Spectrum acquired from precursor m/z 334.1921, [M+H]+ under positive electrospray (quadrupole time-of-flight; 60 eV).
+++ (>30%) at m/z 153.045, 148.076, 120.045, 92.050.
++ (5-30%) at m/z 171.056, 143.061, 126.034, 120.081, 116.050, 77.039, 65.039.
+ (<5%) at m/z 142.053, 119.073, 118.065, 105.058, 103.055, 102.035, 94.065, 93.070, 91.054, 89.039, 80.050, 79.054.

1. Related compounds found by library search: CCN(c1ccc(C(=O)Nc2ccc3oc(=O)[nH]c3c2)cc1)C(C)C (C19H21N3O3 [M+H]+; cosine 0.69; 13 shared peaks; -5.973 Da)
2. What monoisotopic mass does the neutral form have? 333.1841
3. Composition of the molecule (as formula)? C21H23N3O
4. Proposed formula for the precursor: C21H24N3O+
5. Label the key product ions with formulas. 153.045 C10H5N2+; 148.076 C9H10NO+; 120.045 C7H6NO+; 116.050 C8H6N+; 92.050 C6H6N+
6. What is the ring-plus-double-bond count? 12
7. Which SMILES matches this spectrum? CCN(c1ccc(C(=O)N2CCc3ccc(C#N)cc32)cc1)C(C)C
